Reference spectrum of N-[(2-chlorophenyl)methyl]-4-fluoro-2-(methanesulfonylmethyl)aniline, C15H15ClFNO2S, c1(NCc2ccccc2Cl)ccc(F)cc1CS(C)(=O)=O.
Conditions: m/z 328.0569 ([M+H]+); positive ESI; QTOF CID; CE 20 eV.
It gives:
125.016	100.0
248.064	82.8
124.056	25.6
328.057	12.8
212.087	3.4
CCS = 166.8
